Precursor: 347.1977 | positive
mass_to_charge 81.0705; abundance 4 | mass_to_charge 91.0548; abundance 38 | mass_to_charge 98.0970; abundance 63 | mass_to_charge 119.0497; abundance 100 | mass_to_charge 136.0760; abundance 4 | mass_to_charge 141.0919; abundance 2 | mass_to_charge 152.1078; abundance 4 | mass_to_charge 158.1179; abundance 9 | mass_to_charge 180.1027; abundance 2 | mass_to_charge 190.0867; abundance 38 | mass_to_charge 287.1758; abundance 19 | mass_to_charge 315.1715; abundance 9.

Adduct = [M+H]+
Formula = C19H26N2O4
Smiles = COC(=O)C1(NC(=O)CCNC(=O)c2ccccc2C)CCCCC1
Instrument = Bruker timsTOF Pro 2
Collision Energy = stepped 20/40/60 eV
Ccs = 186.2
